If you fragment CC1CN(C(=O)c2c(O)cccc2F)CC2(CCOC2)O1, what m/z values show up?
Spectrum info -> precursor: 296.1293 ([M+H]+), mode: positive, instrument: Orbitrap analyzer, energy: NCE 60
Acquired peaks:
BEGIN PEAKS
42.034 ; intensité 8
55.054 ; intensité 48
70.065 ; intensité 25
83.029 ; intensité 15
83.049 ; intensité 100
88.076 ; intensité 13
139.019 ; intensité 100
END PEAKS
